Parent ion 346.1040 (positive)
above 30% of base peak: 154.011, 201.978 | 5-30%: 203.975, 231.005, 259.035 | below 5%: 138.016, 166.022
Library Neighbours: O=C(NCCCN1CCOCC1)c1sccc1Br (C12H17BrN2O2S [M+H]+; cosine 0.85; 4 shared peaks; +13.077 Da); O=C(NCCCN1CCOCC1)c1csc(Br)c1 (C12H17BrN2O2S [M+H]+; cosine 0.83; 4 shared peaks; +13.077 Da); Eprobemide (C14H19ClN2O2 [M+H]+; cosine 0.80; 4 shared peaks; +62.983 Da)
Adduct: [M+H]+
Formula: C14H17F2N3O3S
Fragments: 259.035 C10H9F2N2O2S+, 231.005 C8H5F2N2O2S+, 201.978 C7H2F2NO2S+
Rdbe: 7
Name: 2-(N-ethyl-4-cyano-2,6-difluorobenzenesulfonamido)-N-(propan-2-yl)acetamide
Smiles: CCN(CC(=O)NC(C)C)S(=O)(=O)c1c(F)cc(C#N)cc1F
Instrument: Bruker timsTOF Pro 2
Collision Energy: 40 eV
Ccs: 176.2
